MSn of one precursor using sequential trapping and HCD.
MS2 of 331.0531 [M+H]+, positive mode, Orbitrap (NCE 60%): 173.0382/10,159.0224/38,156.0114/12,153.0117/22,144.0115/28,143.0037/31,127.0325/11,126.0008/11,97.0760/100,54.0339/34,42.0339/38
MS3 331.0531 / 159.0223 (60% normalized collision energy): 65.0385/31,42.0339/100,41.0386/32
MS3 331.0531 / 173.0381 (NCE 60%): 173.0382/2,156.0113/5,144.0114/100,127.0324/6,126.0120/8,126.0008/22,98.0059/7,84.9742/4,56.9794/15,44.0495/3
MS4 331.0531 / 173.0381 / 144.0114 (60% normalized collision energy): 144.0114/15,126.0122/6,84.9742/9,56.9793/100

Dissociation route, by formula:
C11H15N4O4S2+, minus C6H8N2O2S gives C5H7N2O2S+
C11H15N4O4S2+, minus C5H6N2O2S gives C6H9N2O2S+, minus CH3N gives C5H6NO2S+
formula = C11H14N4O4S2
smiles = Cc1n[nH]c(C)c1S(=O)(=O)NCCc1nc(C(=O)O)cs1
